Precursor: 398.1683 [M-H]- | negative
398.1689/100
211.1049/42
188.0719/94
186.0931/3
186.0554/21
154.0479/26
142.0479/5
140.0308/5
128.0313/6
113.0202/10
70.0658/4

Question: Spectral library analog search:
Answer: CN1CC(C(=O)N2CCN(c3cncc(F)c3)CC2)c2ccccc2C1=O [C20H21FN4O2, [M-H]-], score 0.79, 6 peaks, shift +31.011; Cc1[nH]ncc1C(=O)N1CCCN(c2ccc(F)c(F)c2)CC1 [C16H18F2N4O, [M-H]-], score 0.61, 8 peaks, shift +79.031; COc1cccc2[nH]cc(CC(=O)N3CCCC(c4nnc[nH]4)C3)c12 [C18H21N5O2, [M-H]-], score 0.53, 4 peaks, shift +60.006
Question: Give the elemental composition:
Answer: C22H23F2N3O2
Question: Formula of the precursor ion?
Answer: C22H22F2N3O2-
Question: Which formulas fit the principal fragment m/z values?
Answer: 211.1049 C11H13F2N2-, 188.0719 C11H10NO2-, 154.0479 C8H6F2N-
Question: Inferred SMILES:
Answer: CN1CC(C(=O)N2CCCN(c3ccc(F)c(F)c3)CC2)c2ccccc2C1=O
Question: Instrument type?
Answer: Bruker timsTOF Pro 2
Question: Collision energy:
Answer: 20/40/60 eV combined
Question: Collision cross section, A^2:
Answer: 195.0
